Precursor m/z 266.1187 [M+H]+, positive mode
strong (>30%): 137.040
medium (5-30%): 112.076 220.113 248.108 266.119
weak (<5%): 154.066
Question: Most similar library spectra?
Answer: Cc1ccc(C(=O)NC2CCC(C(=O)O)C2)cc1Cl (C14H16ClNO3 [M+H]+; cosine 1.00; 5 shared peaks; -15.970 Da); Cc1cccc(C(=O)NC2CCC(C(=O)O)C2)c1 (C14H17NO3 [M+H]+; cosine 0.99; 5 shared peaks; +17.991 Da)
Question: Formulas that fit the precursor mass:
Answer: C14H16FNO3 (0.0 ppm), C11H21Cl2N3 (+0.6 ppm), C12H18F3NS (+0.8 ppm), C9H17ClFN5O (+3.2 ppm), C9H16F5NO2 (+4.9 ppm); 10 CHNOPSFCl formulas within 5 ppm
Question: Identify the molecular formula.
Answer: C14H16FNO3
Question: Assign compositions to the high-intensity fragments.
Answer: 248.108 C14H15FNO2+, 220.113 C13H15FNO+, 137.040 C8H6FO+, 112.076 C6H10NO+
Question: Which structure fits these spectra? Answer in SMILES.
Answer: C1C(NC(=O)c2cc(F)ccc2C)CCC1C(=O)O
Question: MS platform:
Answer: Orbitrap ID-X
Question: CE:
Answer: 15% (normalized)
